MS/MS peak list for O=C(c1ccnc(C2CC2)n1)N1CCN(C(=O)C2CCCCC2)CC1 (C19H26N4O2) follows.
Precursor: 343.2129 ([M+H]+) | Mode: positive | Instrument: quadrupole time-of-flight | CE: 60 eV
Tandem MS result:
83.0861 ... 26 C6H11+;
92.0501 ... 14 C6H6N+;
118.0526 ... 2 C7H6N2+;
119.0607 ... 100 C7H7N2+;
121.0761 ... 7 C7H9N2+;
135.0926 ... 3 C8H11N2+;
146.0717 ... 33 C8H8N3+;
172.0873 ... 3 C10H10N3+;
186.1024 ... 6 C11H12N3+;
190.0978 ... 23 C10H12N3O+;
215.1291 ... 4 C12H15N4+;
216.1135 ... 3 C12H14N3O+
